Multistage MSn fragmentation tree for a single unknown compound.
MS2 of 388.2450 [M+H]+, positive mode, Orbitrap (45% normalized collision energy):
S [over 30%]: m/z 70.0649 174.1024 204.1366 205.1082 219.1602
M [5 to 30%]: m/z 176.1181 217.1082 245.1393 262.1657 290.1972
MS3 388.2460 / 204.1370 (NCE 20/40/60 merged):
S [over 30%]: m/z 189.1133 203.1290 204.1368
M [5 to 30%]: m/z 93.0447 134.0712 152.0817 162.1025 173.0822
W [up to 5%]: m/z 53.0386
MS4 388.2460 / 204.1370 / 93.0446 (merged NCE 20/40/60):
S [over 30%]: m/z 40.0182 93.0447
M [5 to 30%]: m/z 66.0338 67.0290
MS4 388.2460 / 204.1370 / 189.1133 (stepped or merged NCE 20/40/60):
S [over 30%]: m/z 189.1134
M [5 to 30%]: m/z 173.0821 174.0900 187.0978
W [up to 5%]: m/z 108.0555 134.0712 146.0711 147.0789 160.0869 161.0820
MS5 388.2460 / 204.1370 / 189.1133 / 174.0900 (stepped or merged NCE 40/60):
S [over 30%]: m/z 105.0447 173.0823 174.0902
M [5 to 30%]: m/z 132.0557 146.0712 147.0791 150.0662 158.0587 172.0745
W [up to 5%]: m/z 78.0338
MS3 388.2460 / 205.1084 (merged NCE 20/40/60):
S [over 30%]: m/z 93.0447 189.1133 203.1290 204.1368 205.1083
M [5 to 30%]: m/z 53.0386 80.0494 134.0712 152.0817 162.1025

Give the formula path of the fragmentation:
C19H30N7O2+, minus C8H14N3O2 gives C11H16N4+, minus C6H11N2 gives C5H5N2+
C19H30N7O2+, minus C8H14N3O2 gives C11H16N4+, minus CH3 gives C10H13N4+, minus CH3 gives C9H10N4+
C19H30N7O2+, minus C9H17N3O gives C10H13N4O+
Suggest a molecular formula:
C19H29N7O2
2D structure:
CN(Cc1nc(CC)no1)C(=O)c1nc(C)c(C)c(N2CCC(N(C)C)C2)n1
